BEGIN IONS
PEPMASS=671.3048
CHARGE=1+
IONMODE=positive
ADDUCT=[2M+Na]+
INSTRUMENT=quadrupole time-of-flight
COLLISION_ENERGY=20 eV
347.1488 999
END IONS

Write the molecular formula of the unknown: C18H20N4O2
Note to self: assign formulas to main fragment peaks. 347.1488 C18H20N4NaO2+
